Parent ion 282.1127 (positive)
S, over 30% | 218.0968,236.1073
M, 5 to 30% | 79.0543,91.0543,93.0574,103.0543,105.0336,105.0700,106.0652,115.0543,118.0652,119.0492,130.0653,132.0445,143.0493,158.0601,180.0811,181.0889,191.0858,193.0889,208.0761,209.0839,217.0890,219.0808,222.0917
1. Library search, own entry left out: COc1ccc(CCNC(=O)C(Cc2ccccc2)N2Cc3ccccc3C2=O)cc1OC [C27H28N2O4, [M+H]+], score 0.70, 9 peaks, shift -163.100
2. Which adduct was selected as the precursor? [M+H]+
3. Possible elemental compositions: C17H15NO3 (+0.8 ppm), C10H15N7OS (-1.6 ppm), C7H13F2N7O3 (+2.2 ppm), C11H16N5O2P (+4.5 ppm); 15 CHNOPSFCl formulas within 5 ppm
4. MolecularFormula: C17H15NO3
5. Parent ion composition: C17H16NO3+
6. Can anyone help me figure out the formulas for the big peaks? 236.1073 C16H14NO+, 218.0968 C16H12N+, 217.0890 C16H11N+, 180.0811 C13H10N+, 91.0543 C7H7+
7. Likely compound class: Phenylpropanoids and polyketides / Phenylpropanoic acids
8. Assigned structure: CC(C(=O)O)c1ccc(N2Cc3ccccc3C2=O)cc1
9. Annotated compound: indoprofen
10. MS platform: Orbitrap ID-X
11. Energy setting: NCE 60
